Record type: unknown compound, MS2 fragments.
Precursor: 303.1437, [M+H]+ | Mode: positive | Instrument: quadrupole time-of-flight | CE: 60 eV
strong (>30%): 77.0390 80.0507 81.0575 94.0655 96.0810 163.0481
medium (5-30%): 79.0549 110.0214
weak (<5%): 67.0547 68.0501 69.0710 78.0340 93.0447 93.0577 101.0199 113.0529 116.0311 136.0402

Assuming [M+H]+, what neutral mass results? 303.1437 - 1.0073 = 302.1364 Da.
Candidate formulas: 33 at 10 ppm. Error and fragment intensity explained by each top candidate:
C13H17F3N4O +3.2 ppm, 100%
C10H18N6O5 +8.5 ppm, 100%
C12H19FN4O4 -8.6 ppm, 100%
On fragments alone C13H17F3N4O and C10H18N6O5 are a draw. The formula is C13H17F3N4O (+3.2 ppm, RDBE 6).
Major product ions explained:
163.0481 C6H6F3N2+, loss of C7H12N2O
96.0810 C6H10N+, loss of C7H8F3N3O
94.0655 C6H8N+, loss of C7H10F3N3O
77.0390 C6H5+, loss of C7H13F3N4O
Substructures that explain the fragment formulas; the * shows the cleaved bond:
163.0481 *Cc1cc(C(F)(F)F)n(C)n1
96.0810 *C12CCC1CNC2
94.0655 *C12CCC1CNC2
Spectrum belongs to rac-(1R,5R)-N-{[1-methyl-5-(trifluoromethyl)-1H-pyrazol-3-yl]methyl}-3-azabicyclo[3.2.0]heptane-1-carboxamide (C13H17F3N4O); structure given as Cn1nc(CNC(=O)C23CCC2CNC3)cc1C(F)(F)F.
